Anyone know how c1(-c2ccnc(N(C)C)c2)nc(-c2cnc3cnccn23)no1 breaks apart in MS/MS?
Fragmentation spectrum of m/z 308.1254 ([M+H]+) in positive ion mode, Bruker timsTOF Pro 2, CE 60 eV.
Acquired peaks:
78.0351 [45]
79.0425 [116]
80.0503 [862]
92.0384 [53]
92.0506 [37]
93.0437 [34]
93.0582 [169]
94.0662 [309]
105.0456 [27]
107.0610 [934]
121.0766 [537]
122.0845 [1000]
CCS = 179.8
